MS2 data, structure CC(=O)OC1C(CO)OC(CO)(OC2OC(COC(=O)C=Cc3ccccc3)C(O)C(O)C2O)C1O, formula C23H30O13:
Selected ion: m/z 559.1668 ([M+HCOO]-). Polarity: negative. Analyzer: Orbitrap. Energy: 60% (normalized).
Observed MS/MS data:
147.045 100 C9H7O2-
59.013 75 C2H3O2-
161.060 10 C10H9O2-
85.029 6 C4H5O2-
103.055 6 C8H7-
71.014 5 C3H3O2-
113.024 4 C5H5O3-
87.009 3 C3H3O3-
83.014 3 C4H3O2-
101.024 3 C4H5O3-
99.008 2 C4H3O3-
